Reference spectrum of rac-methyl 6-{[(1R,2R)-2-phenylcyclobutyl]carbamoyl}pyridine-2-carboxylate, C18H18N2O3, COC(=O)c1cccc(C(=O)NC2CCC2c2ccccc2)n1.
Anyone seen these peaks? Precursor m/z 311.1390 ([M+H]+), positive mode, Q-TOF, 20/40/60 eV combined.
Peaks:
ms2 <- data.frame(mz = c(91.055, 103.055, 105.070, 115.055, 116.062, 129.070, 131.086, 136.040, 164.035, 207.077, 311.139),
  intensity = c(675, 53, 73, 100, 164, 112, 1000, 299, 57, 190, 154))
CCS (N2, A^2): 173.9
